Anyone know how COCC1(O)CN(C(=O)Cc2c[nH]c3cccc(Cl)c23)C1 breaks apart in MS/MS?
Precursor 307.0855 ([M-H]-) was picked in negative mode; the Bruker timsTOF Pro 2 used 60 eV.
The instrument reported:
82.030 111
84.043 249
87.046 218
144.046 295
150.012 999
156.044 81
163.017 69
164.027 48
169.040 68
221.049 132
CCS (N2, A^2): 162.9
